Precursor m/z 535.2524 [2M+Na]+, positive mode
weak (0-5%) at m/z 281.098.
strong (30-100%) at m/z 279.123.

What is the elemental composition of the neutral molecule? C14H16N4O
MS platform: Bruker timsTOF Pro 2
CE: stepped 20/40/60 eV
Collision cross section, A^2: 224.6
